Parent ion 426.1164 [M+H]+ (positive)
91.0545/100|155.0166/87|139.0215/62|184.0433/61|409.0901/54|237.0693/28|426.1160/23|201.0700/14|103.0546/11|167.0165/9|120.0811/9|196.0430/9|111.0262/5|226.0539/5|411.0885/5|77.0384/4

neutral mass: 425.1079
formula: C18H23N3O5S2
fragments: 155.0166 C7H7O2S+, 139.0215 C7H7OS+, 91.0545 C7H7+
rdbe: 9
smiles: Cc1ccc(S(=O)(=O)NCCC(=O)NCCc2ccc(S(N)(=O)=O)cc2)cc1
instrument: Bruker timsTOF Pro 2
collision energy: stepped 20/40/60 eV
ccs: 188.9
